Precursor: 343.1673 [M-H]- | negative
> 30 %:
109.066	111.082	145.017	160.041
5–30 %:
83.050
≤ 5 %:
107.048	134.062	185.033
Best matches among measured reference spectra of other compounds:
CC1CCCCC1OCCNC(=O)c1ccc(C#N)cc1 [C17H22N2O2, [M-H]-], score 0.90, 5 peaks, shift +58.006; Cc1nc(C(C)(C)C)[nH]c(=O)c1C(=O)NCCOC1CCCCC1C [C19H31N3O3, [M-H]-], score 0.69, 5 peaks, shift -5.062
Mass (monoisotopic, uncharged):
344.1736
Formula:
C19H24N2O4
Formula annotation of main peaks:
160.041 C9H6NO2-; 145.017 C8H3NO2-; 111.082 C7H11O-; 109.066 C7H9O-; 83.050 C5H7O-
In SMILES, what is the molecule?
CC1CCCCC1OCCNC(=O)c1ccc2c(c1)C(=O)N(C)C2=O
Which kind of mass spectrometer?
Bruker timsTOF Pro 2
Energy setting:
60 eV
Collision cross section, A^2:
188.9
